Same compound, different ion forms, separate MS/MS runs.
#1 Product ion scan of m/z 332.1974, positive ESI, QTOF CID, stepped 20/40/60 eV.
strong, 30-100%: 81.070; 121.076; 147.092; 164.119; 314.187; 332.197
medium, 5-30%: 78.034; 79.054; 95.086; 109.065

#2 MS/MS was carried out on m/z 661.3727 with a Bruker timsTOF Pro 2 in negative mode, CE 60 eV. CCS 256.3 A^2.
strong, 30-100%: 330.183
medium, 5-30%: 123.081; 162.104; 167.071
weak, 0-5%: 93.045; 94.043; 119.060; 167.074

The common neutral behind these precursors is 331.1901 from 332.1974 as [M+H]+; 331.1900 from 661.3727 as [2M-H]-.
- Identify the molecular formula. C18H25N3O3
- Key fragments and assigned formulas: from the [M+H]+ precursor, 314.187 C18H24N3O2+; 164.119 C9H14N3+; 147.092 C9H11N2+; 121.076 C7H9N2+; 81.070 C6H9+
- Give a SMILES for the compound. O=C(O)CC1(CC(=O)N2CCN(c3ccccn3)CC2)CCCC1
- Proper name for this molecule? 2-(1-{2-oxo-2-[4-(pyridin-2-yl)piperazin-1-yl]ethyl}cyclopentyl)acetic acid
